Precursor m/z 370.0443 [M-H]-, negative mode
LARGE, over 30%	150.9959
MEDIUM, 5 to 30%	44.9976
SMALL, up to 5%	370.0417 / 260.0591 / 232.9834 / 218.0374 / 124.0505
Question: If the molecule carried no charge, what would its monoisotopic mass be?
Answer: 371.0511
Question: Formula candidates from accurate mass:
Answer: C12H10FN5O8 (+0.6 ppm), C9H15Cl2N7O5 (+1.1 ppm), C16H13N5O2S2 (+1.4 ppm), C12H9F3N7O2P (+2.2 ppm), C21H7F2N3O2 (+2.5 ppm); 83 CHNOPSFCl formulas within 5 ppm
Question: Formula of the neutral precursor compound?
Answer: C16H13N5O2S2
Question: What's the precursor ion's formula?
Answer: C16H12N5O2S2-
Question: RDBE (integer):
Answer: 13
Question: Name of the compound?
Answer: 1-METHYL-N-({5-[3-(THIOPHEN-2-YL)-1,2,4-OXADIAZOL-5-YL]THIOPHEN-2-YL}METHYL)-1H-PYRAZOLE-5-CARBOXAMIDE
Question: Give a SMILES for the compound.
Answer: Cn1nccc1C(=O)NCc1ccc(-c2nc(-c3cccs3)no2)s1
Question: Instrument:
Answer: Orbitrap ID-X
Question: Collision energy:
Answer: NCE 20
